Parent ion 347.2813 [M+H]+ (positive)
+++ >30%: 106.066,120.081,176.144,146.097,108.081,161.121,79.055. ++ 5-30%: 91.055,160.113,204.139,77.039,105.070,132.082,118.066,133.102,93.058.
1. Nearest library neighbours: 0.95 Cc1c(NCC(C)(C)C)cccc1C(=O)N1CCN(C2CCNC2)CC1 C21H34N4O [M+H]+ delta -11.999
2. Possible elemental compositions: C17H35FN4O2 (-1.1 ppm), C20H34N4O (+2.2 ppm), C19H39ClN2O (-3.1 ppm), C20H42S2 (+3.6 ppm), C19H38O5 (+6.1 ppm); 9 CHNOPSFCl formulas within 10 ppm
3. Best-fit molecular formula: C20H34N4O
4. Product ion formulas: 176.144 C12H18N+; 161.121 C11H15N+; 146.097 C10H12N+; 120.081 C8H10N+; 108.081 C7H10N+; 106.066 C7H8N+; 91.055 C7H7+; 79.055 C6H7+
5. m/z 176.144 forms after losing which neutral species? C8H17N3O
6. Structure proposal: C1C(CNC(=O)c2cccc(NCC(C)(C)C)c2C)N(C)CCN1C
7. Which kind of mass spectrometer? Bruker timsTOF Pro 2
8. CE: 60 eV
9. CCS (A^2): 197.0
